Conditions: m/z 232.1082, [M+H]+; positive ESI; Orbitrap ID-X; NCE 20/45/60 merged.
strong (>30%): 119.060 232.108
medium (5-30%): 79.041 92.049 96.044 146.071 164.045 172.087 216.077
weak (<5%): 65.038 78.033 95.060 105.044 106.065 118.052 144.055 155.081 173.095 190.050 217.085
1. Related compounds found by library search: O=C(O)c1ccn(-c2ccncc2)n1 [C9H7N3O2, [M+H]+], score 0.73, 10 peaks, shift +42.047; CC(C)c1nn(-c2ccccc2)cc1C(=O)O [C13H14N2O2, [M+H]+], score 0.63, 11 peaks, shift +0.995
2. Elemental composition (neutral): C12H13N3O2
3. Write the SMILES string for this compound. CC(C)c1cc(C(=O)O)nn1-c1ccncc1
